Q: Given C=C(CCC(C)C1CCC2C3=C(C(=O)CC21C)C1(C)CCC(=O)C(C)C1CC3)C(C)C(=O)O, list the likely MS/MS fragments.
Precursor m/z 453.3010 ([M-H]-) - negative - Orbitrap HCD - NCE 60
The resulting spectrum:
83.050 | 143 = C5H7O-
111.081 | 88 = C7H11O-
123.081 | 93 = C8H11O-
147.081 | 64 = C10H11O-
257.154 | 152 = C17H21O2-
271.169 | 196 = C18H23O2-
377.247 | 68 = C26H33O2-
393.279 | 1000 = C27H37O2-
409.311 | 484 = C28H41O2-
